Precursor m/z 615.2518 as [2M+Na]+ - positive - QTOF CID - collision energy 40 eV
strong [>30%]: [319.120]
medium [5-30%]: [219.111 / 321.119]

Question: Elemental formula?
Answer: C13H20N4O2S
